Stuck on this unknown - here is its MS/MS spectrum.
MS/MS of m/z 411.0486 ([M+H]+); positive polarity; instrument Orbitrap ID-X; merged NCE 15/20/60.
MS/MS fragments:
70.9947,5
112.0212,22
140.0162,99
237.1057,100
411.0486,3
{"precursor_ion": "C16H20BrN4O2S+", "fragments": "237.1057 C12H17N2OS+; 140.0162 C6H6NOS+; 112.0212 C5H6NS+", "formula": "C16H19BrN4O2S", "rdbe": "9", "smiles": "c1nc(OCC2CCCN(C(=O)c3sc(C)nc3C)C2)ncc1Br"}
